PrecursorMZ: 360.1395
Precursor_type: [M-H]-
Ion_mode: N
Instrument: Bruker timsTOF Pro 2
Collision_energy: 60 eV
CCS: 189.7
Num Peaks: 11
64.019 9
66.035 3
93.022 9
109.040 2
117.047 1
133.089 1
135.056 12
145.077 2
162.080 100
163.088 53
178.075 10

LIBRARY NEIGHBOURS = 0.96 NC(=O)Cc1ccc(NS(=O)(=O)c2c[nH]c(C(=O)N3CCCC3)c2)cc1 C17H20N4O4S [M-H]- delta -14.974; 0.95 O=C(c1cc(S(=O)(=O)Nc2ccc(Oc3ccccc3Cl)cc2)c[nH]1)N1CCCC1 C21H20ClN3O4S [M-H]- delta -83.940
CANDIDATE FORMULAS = C16H17F2N7O (+1.4 ppm), C18H23N3O3S (+2.1 ppm), C11H17F6N7 (+5.0 ppm); 78 CHNOPSFCl formulas within 10 ppm
FORMULA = C18H23N3O3S
PRECURSOR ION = C18H22N3O3S-
GROUPS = amide; aniline nitrogen; sulfonamide; benzene ring; pyrrolidine
SMILES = CC(C)c1ccc(NS(=O)(=O)c2c[nH]c(C(=O)N3CCCC3)c2)cc1
